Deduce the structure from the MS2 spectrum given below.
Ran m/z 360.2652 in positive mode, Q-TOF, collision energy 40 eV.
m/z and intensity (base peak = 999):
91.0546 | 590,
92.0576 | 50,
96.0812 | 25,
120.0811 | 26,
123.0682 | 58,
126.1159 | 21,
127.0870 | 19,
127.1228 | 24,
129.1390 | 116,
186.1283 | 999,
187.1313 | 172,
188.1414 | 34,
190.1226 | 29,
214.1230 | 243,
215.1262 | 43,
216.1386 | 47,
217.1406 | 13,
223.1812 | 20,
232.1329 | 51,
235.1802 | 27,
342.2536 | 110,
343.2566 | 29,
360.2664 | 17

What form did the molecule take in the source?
[M+H]+
Mass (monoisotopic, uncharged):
359.2573
Formula, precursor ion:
C21H34N3O2+
Q: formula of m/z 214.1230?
C14H16NO+
Detected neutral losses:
H2O (water) to 342.2536
Anyone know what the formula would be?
C21H33N3O2
Compute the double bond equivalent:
7
Please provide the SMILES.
CCN1CCCN(C(=O)CC2(O)CCCN(Cc3ccccc3)C2)CC1
